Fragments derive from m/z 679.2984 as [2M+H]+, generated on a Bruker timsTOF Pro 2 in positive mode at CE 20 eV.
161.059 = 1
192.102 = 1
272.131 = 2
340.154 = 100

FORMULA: C20H21NO4
GROUPS: amide; benzene ring; furan
SMILES: Cc1cccc(OCC(=O)N(Cc2ccco2)Cc2ccco2)c1C
